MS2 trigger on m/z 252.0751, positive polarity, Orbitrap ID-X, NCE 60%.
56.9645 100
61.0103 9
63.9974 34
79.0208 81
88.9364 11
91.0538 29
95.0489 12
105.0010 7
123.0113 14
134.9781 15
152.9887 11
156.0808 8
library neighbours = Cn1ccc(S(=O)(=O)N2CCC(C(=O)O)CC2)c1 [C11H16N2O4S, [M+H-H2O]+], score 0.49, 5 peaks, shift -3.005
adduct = [M+Na]+
candidate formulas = C6H17Cl2N5 (-1.0 ppm), C9H12FN3O3 (-1.7 ppm), C12H11N3O2 (+3.3 ppm), C11H16ClNO2 (-4.7 ppm); 6 CHNOPSFCl formulas within 5 ppm
formula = C12H11N3O2
smiles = c1cccc(-n2nnc(C(=O)O)c2C2CC2)c1
